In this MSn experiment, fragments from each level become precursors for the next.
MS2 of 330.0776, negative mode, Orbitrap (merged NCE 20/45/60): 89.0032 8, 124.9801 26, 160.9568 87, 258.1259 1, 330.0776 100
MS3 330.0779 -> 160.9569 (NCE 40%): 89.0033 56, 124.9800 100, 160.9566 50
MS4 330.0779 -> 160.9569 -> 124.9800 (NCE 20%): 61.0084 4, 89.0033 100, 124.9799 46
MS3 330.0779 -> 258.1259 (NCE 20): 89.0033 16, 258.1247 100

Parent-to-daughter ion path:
C14H18Cl2N3O2- -(C8H15N3O)-> C6H3Cl2O- -(ClH)-> C6H2ClO-
C14H18Cl2N3O2- -(Cl2H2)-> C14H16N3O2-
ADDUCT: [M-H]-
FORMULA: C14H19Cl2N3O2
SMILES: Clc1cc(Cl)cc(O)c1C(=O)NCC1CN(C)CCN1C
